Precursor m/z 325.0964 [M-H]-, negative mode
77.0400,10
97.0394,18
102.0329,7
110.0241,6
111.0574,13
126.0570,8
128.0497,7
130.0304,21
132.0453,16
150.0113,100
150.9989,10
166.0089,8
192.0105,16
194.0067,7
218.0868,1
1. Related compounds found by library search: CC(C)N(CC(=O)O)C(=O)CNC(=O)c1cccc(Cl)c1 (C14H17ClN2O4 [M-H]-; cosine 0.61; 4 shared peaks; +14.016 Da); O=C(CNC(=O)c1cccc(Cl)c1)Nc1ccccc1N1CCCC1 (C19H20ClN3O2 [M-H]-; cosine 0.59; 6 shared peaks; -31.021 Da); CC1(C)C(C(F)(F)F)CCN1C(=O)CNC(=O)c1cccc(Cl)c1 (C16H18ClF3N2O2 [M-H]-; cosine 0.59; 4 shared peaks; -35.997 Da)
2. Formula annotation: C15H19ClN2O4
3. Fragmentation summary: 150.0113 C8H5ClN-; 132.0453 C8H6NO-; 130.0304 C8H4NO-; 126.0570 C6H8NO2-; 111.0574 C5H7N2O-; 110.0241 C5H4NO2-; 77.0400 C6H5-
4. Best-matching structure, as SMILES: N(CC(=O)NC(C)(CC)C(=O)OC)C(=O)c1cccc(Cl)c1
5. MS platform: Bruker timsTOF Pro 2
6. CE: 60 eV
7. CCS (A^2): 177.0
